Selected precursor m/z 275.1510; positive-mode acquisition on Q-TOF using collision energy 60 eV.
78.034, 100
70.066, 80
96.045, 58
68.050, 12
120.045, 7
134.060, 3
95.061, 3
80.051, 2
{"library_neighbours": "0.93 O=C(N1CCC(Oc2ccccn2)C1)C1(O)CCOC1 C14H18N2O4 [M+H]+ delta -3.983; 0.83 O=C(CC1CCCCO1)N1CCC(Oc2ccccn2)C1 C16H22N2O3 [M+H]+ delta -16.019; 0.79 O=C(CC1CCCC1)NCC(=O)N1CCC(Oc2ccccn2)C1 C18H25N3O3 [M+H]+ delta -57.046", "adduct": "[M+H]+", "formula": "C14H18N4O2", "fragments": "96.045 C5H6NO+, 78.034 C5H4N+, 70.066 C4H8N+", "smiles": "CC(C#N)CNC(=O)N1CCC(Oc2ccccn2)C1"}
